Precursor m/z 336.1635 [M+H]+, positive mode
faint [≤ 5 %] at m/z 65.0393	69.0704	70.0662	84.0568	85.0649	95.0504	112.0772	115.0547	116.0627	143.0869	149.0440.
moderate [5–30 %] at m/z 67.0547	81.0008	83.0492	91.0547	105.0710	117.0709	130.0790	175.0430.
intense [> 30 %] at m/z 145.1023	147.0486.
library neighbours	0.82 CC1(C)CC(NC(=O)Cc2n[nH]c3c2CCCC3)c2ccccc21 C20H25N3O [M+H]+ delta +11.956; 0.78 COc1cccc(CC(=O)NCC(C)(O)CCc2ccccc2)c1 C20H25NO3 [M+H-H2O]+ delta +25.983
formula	C18H25NO3S
fragments	175.0430 C7H11O3S+; 147.0486 C6H11O2S+; 145.1023 C11H13+; 117.0709 C9H9+; 67.0547 C5H7+
groups	amide, sulfone, benzene ring
smiles	CC1(NC(=O)CC2(CS(C)(=O)=O)CC2)CCc2ccccc2C1
name	2-[1-(methanesulfonylmethyl)cyclopropyl]-N-(2-methyl-1,2,3,4-tetrahydronaphthalen-2-yl)acetamide
instrument	Bruker timsTOF Pro 2
collision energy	40 eV
ccs	174.6
